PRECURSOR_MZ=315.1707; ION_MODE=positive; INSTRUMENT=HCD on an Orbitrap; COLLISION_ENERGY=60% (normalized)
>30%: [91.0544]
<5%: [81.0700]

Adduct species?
[M+H]+
Monoisotopic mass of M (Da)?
314.1630
Top-ranked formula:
C18H22N2O3
Exercise: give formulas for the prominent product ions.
91.0544 C7H7+, 81.0700 C6H9+
Can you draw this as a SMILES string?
N#CCCN(Cc1ccccc1)C(=O)C1CCCCC1C(=O)O
